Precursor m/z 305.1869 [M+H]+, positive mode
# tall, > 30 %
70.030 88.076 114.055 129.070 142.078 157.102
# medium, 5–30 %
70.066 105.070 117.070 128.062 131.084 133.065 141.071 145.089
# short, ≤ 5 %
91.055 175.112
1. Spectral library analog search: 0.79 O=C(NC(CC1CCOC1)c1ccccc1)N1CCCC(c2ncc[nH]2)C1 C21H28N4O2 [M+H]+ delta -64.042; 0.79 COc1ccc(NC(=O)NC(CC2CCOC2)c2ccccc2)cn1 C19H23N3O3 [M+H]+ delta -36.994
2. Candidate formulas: C16H29ClO3 (-3.0 ppm), C17H24N2O3 (+3.1 ppm), C12H25ClN6O (+5.9 ppm), C12H22F2N6O (-8.9 ppm), C14H25F5O (-9.6 ppm); 16 CHNOPSFCl formulas within 10 ppm
3. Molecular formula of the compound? C17H24N2O3
4. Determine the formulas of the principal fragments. 142.078 C11H10+, 129.070 C10H9+, 114.055 C5H8NO2+, 88.076 C4H10NO+, 70.030 C3H4NO+
5. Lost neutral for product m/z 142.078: C6H15N2O3
6. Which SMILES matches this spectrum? CCC1(CNC(=O)N2CCOCC2)OCCc2ccccc21
7. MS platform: Bruker timsTOF Pro 2
8. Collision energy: 40 eV
9. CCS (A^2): 169.9
